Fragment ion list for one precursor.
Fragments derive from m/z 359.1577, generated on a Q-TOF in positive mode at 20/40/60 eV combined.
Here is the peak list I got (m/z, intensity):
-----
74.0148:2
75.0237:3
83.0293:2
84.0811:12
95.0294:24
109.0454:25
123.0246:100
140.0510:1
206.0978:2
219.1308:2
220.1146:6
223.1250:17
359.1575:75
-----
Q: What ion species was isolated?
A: [M+H]+
Q: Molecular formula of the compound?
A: C20H20F2N2O2
Q: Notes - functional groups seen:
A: amide; benzene ring; piperidine; aryl fluoride
Q: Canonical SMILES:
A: O=C(NC1CCN(C(=O)Cc2cccc(F)c2)CC1)c1ccc(F)cc1
